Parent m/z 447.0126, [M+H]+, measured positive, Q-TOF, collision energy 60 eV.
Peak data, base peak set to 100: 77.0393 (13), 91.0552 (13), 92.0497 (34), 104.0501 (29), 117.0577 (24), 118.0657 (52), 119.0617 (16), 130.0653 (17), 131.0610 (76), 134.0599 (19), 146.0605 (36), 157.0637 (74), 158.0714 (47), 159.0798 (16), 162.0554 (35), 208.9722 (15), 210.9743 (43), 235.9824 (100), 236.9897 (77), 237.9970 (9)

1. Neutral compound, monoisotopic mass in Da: 446.0048
2. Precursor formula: C18H16BrN4O3S+
3. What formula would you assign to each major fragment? 235.9824 C9H7BrN3+, 158.0714 C9H8N3+, 146.0605 C9H8NO+, 134.0599 C8H8NO+, 118.0657 C8H8N+, 117.0577 C8H7N+, 104.0501 C7H6N+, 92.0497 C6H6N+
4. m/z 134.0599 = C8H8NO+
5. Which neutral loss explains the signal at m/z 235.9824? C9H9NO3S
6. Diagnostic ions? 91.0552 = benzyl/tropylium, 77.0393 = phenyl
7. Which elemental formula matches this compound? C18H15BrN4O3S
8. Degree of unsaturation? 13
9. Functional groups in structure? lactam; sulfonamide; benzene ring; pyrazole; aryl bromide
10. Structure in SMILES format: O=C1CCc2cc(S(=O)(=O)Nc3c(Br)cnn3-c3ccccc3)ccc2N1
